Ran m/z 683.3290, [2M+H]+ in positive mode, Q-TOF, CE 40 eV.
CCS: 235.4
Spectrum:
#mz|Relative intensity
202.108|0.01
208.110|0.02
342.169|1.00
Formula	C16H19N7O2
Smiles	N1(c2cc(=O)n(C)c(=O)n2C)CCC(Nc2ncnn3cccc23)C1
